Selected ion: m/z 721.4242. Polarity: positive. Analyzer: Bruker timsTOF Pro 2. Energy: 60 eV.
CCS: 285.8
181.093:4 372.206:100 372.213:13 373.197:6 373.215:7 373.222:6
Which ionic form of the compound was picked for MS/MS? [2M+Na]+. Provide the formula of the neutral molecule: C19H28FN3O2. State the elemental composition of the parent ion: C38H56F2N6NaO4+.
